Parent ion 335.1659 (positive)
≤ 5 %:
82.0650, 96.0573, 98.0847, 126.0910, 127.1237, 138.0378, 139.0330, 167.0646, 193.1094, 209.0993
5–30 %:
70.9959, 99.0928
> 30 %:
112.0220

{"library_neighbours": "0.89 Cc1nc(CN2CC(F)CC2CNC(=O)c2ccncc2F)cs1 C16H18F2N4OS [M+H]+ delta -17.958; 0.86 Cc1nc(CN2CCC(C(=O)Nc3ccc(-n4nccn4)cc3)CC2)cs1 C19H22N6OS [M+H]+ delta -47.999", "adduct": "[M+H]+", "neutral_mass": "334.1576", "formula": "C15H22N6OS", "name": "1-{4-[(2-methyl-1,3-thiazol-4-yl)methyl]-1,4-diazepan-1-yl}-2-(1H-1,2,4-triazol-1-yl)propan-1-one", "smiles": "Cc1nc(CN2CCCN(C(=O)C(C)n3cncn3)CC2)cs1", "instrument": "Bruker timsTOF Pro 2", "collision_energy": "40 eV", "ccs": "172.1"}
